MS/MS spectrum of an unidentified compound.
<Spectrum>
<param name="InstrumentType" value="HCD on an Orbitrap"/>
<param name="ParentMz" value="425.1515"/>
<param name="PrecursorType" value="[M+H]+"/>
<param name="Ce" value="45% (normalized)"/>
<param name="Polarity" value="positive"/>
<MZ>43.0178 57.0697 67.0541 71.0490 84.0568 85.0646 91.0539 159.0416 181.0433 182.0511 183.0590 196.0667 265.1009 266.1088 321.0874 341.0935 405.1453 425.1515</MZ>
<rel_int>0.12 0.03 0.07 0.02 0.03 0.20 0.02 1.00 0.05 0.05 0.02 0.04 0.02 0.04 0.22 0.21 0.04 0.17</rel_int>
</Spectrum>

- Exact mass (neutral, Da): 424.1432
- Report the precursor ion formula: C21H24F3N2O2S+
- Annotate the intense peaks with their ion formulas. 405.1453 C21H23F2N2O2S+, 341.0935 C16H16F3N2OS+, 182.0511 C8H10N2OS+, 181.0433 C8H9N2OS+, 159.0416 C8H6F3+, 85.0646 C5H9O+, 67.0541 C5H7+, 43.0178 C2H3O+
- Which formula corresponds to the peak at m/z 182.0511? C8H10N2OS+
- Which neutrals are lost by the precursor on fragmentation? FH (hydrogen fluoride) to 405.1453
- Substructure-indicative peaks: 57.0697 = butyl cation
- Molecular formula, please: C21H23F3N2O2S
- Hydrogen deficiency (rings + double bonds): 10
- Substructure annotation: thioether, benzene ring, pyrimidine, trifluoromethyl
- SMILES: O=c1nc(SCc2ccc(C(F)(F)F)cc2)c2c(n1CC1CCCO1)CCCC2
